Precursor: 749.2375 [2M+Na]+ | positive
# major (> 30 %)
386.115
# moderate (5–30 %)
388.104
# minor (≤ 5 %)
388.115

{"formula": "C17H21N3O4S", "fragments": "386.115 C17H21N3NaO4S+", "rdbe": "9", "instrument": "Bruker timsTOF Pro 2", "collision_energy": "20 eV", "ccs": "262.4"}
